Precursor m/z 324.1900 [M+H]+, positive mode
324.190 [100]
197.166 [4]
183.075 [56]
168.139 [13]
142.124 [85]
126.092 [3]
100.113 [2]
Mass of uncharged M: 323.1821. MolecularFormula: C14H24F3N3O2. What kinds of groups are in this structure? amide, secondary amine, trifluoromethyl. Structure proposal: CC(CC(=O)N1CCCCCC1)NCC(=O)NCC(F)(F)F. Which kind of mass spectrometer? Bruker timsTOF Pro 2. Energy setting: 20 eV. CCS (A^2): 179.5.
